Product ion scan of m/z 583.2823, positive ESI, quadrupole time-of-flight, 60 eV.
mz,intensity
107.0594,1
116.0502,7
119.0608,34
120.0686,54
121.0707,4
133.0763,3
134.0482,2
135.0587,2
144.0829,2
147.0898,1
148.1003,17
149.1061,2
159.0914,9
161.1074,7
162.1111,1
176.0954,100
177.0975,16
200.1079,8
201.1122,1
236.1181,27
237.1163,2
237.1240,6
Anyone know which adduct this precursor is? [2M+H]+
Formula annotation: C18H17N3O
Predicted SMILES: c1(CN2CC(C)C(=O)Nc3ccccc32)cccc(C#N)c1
